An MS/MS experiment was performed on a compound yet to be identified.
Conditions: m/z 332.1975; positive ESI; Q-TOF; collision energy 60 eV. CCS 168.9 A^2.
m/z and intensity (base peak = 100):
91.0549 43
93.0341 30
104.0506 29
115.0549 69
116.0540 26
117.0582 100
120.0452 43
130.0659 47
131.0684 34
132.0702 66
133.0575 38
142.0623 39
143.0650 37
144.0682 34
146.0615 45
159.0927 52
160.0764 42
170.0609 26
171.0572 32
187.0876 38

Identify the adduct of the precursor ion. [M+H]+. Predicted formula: C18H25N3O3. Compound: 5-{[(2S,4S)-4-methoxy-2-(methoxymethyl)pyrrolidin-1-yl]methyl}-1-(2-methoxyphenyl)-1H-pyrazole. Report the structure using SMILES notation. COCC1CC(OC)CN1Cc1ccnn1-c1ccccc1OC.
